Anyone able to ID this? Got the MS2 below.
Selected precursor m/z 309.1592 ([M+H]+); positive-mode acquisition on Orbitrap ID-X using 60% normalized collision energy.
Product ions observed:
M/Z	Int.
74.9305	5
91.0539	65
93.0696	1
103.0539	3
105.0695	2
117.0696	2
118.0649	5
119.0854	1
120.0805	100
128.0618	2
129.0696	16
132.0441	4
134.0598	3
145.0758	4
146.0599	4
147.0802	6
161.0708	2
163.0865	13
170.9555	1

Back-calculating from [M+H]+, 309.1592 - 1.0073 yields a neutral mass of 308.1519 Da.
Accurate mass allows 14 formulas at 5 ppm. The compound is C19H20N2O2 (-1.8 ppm, 11 rings plus double bonds).
Going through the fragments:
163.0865 C9H11N2O+, loss of C10H10O
147.0802 C10H11O+, loss of C9H10N2O
132.0441 C8H6NO+, loss of C11H15NO
129.0696 C10H9+, loss of C9H12N2O2
120.0805 C8H10N+, loss of C11H11NO2
118.0649 C8H8N+, loss of C11H13NO2
91.0539 C7H7+, loss of C12H14N2O2; benzyl/tropylium
Which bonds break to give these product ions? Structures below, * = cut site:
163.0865 *Nc1ccc2c(c1)C(=O)NCC2
147.0802 *C(=O)CCCc1ccccc1
91.0539 *Cc1ccccc1
Result: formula C19H20N2O2, SMILES c1cccc(CCCC(=O)Nc2ccc3c(c2)C(=O)NCC3)c1
